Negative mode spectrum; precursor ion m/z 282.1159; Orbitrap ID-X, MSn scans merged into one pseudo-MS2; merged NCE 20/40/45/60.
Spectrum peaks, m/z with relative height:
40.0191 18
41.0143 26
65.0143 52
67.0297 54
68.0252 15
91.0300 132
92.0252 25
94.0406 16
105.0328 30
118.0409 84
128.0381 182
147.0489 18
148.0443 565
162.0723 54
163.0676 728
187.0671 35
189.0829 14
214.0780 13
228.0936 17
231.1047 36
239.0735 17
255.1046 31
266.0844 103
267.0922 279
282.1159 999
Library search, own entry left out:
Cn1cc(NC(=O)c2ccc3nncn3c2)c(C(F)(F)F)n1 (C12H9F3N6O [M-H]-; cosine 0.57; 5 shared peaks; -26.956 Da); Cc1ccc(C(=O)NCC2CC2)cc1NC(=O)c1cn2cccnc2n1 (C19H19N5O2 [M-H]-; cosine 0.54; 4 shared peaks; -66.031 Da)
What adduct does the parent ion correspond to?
[M-H]-
Neutral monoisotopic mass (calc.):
283.1233
Determine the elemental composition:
C15H14FN5
Top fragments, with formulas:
267.0922 C14H10FN5-, 266.0844 C14H9FN5-, 187.0671 C11H8FN2-, 67.0297 C3H3N2-, 65.0143 C3HN2-
What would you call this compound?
N-(3-ethyl-4-fluorophenyl)-6-(1H-imidazol-1-yl)pyrimidin-4-amine
Candidate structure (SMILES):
c1c(Nc2ccc(F)c(CC)c2)ncnc1-n1ccnc1
